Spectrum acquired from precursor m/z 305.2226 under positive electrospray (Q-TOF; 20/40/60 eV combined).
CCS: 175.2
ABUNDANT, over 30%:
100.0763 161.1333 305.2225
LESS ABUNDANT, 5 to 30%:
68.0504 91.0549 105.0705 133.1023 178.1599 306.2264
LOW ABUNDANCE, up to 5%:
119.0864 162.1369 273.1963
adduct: [M+H]+
formula: C18H28N2O2
smiles: COC1CNC(C(=O)NC(C)Cc2ccc(C(C)C)cc2)C1
